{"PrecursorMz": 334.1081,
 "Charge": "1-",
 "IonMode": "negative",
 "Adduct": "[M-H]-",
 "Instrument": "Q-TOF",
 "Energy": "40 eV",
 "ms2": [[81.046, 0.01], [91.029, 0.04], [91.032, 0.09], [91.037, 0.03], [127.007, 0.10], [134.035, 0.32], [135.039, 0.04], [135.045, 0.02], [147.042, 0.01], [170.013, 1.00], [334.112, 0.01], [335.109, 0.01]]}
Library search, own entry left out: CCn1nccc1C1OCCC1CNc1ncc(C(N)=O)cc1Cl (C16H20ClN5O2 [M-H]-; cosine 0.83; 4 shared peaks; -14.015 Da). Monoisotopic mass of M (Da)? 335.1149. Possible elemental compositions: C12H18F5NO4 (-0.7 ppm), C15H18ClN5O2 (+1.4 ppm), C16H13N7O2 (+6.9 ppm), C13H17ClF3N5 (+8.7 ppm); 68 CHNOPSFCl formulas within 10 ppm. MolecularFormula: C15H18ClN5O2. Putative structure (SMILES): Cn1nccc1C1OCCC1CNc1ncc(C(N)=O)cc1Cl. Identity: 5-chloro-6-({[(2R,3S)-2-(1-methyl-1H-pyrazol-5-yl)oxolan-3-yl]methyl}amino)pyridine-3-carboxamide.
